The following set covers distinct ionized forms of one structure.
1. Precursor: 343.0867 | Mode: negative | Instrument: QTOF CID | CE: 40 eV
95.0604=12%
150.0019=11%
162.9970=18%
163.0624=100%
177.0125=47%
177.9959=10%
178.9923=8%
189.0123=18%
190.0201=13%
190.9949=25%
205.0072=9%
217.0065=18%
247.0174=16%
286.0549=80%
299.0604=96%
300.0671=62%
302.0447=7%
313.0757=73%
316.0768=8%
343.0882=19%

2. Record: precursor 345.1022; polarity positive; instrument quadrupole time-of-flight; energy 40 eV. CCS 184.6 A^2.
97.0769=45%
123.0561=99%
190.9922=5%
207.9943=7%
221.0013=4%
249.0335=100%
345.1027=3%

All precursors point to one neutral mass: 344.0940 from 343.0867 as [M-H]-; 344.0949 from 345.1022 as [M+H]+.
Formula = C16H16N4O3S
Fragments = from the [M-H]- precursor, 313.0757 C15H13N4O2S-, 299.0604 C14H11N4O2S-, 217.0065 C10H5N2O2S-, 177.0125 C8H5N2OS-, 162.9970 C7H3N2OS-
Smiles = O=C(Nc1nc2cc3c(cc2s1)OCCCO3)c1cc(C)nn1C
